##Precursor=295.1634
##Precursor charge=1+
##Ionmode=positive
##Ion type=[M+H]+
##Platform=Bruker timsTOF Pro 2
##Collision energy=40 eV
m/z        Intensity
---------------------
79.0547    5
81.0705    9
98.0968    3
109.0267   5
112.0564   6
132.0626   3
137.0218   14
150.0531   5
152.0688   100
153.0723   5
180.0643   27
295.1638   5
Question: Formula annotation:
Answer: C13H21F3N2O2
Question: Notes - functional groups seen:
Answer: amide, alcohol, tertiary amine, pyrrolidine, trifluoromethyl
Question: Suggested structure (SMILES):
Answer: CN1CC(C(=O)NCC2(CO)CCC2)C(C(F)(F)F)C1
